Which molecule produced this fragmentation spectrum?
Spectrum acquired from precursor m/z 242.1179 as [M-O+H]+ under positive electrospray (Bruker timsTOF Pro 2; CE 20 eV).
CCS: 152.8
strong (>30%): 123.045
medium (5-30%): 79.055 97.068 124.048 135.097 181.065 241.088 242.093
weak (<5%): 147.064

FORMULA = C15H15NO3
SMILES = COc1ccccc1OCc1cccc(C(N)=O)c1
